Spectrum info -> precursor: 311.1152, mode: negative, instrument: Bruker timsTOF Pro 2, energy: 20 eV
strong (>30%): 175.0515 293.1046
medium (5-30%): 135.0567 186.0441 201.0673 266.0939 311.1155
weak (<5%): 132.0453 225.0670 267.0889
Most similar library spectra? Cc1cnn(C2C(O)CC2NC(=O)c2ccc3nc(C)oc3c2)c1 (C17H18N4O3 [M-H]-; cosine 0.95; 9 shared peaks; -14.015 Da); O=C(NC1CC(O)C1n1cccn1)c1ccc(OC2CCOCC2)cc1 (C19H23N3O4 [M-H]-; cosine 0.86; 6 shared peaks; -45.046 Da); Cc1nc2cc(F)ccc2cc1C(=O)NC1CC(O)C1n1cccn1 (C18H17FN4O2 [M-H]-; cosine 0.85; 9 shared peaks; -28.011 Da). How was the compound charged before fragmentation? [M-H]-. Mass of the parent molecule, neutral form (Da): 312.1222. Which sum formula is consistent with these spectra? C16H16N4O3. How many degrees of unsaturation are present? 11. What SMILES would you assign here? Cc1nc2ccc(C(=O)NC3CC(O)C3n3cccn3)cc2o1. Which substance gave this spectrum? N-[(1S,2R,3R)-3-hydroxy-2-(1H-pyrazol-1-yl)cyclobutyl]-2-methyl-1,3-benzoxazole-6-carboxamide.
